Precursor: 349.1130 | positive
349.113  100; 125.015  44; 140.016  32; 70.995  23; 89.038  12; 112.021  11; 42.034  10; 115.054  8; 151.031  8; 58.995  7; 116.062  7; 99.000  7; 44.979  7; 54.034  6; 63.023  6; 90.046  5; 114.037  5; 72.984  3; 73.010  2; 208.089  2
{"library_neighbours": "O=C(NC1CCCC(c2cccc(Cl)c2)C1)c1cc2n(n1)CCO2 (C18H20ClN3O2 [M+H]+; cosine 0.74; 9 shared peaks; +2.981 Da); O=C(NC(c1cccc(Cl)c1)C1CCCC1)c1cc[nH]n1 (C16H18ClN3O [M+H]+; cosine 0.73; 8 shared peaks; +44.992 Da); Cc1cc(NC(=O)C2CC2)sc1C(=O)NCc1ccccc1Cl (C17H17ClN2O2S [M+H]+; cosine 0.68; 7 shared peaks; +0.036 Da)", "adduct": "[M+H]+", "neutral_mass": "348.1063", "candidate_formulas": "C18H21ClN2OS (-1.7 ppm), C13H15F3N4O4 (+3.4 ppm), C11H12F4N8O (-3.7 ppm), C11H17F5N4OS (+4.0 ppm); 48 CHNOPSFCl formulas within 5 ppm", "formula": "C18H21ClN2OS", "fragments": "140.016 C6H6NOS+; 125.015 C7H6Cl+; 112.021 C5H6NS+; 89.038 C7H5+; 42.034 C2H4N+", "rdbe": "9", "groups": "amide; benzene ring; thiazole; aryl chloride", "smiles": "Cc1nc(C)c(C(=O)N2CCCCC(c3ccc(Cl)cc3)C2)s1", "instrument": "Orbitrap ID-X, MSn scans merged into one pseudo-MS2", "collision_energy": "stepped or merged NCE 20/40/60"}
